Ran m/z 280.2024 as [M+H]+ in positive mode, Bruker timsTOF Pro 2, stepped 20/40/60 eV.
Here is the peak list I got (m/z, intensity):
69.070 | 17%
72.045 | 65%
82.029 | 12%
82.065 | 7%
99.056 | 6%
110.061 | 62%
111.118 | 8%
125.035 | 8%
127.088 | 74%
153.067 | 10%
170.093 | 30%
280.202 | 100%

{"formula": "C15H25N3O2", "fragments": "170.093 C7H12N3O2+; 153.067 C7H9N2O2+; 127.088 C6H11N2O+; 125.035 C5H5N2O2+; 110.061 C6H8NO+; 82.029 C4H4NO+; 72.045 C3H6NO+; 69.070 C5H9+", "groups": "urea", "smiles": "CCc1cc(CNC(=O)NC(C)C2CCCCC2)on1"}
